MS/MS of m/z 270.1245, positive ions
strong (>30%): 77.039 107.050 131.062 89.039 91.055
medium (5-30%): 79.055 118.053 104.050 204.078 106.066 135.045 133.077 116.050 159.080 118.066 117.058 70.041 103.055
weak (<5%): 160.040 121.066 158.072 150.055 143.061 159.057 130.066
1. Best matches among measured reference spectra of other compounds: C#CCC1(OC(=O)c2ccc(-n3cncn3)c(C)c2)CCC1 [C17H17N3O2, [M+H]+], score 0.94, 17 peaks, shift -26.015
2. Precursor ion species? [M+H]+
3. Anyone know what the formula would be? C15H15N3O2
4. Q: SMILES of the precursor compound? CC#CCCOC(=O)c1ccc(-n2cncn2)c(C)c1
5. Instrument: Bruker timsTOF Pro 2
6. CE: 60 eV
7. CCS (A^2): 177.3
